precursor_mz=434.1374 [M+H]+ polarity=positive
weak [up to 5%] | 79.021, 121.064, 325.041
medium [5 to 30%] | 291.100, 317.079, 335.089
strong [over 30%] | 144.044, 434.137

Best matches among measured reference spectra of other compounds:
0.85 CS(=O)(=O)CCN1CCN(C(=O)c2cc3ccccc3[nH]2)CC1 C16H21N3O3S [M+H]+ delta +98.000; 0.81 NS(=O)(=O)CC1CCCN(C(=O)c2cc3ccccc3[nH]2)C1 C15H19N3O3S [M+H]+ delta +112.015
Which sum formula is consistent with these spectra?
C23H20ClN5O2
Precursor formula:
C23H21ClN5O2+
Identify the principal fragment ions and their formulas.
317.079 C15H14ClN4O2+; 291.100 C14H16ClN4O+; 144.044 C9H6NO+
Name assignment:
2-(4-CHLOROPHENYL)-6-[4-(1H-INDOLE-2-CARBONYL)PIPERAZIN-1-YL]-2,3-DIHYDROPYRIDAZIN-3-ONE
Annotated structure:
O=C(c1cc2ccccc2[nH]1)N1CCN(c2ccc(=O)n(-c3ccc(Cl)cc3)n2)CC1
Which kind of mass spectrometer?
Orbitrap ID-X
CE:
NCE 20
